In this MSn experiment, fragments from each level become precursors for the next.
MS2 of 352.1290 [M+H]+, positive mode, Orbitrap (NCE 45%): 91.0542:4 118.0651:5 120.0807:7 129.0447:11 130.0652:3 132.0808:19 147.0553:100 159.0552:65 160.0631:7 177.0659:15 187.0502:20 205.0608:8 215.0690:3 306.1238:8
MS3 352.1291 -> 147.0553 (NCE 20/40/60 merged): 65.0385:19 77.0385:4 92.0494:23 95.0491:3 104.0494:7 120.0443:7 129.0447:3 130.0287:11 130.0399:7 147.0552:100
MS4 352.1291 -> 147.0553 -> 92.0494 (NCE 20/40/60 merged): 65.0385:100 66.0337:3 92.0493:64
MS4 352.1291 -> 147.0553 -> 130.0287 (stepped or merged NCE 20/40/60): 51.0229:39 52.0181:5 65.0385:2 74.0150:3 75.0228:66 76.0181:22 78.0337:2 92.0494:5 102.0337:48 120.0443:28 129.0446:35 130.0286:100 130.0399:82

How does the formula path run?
C19H18N3O4+ -(C11H11NO3)-> C8H7N2O+ -(C2HNO)-> C6H6N+
C19H18N3O4+ -(C11H11NO3)-> C8H7N2O+ -(H3N)-> C8H4NO+
FORMULA: C19H17N3O4
CLASS: Amino acids, peptides, and analogues
SMILES: O=C(Cn1cnc2ccccc2c1=O)NC(Cc1ccccc1)C(=O)O
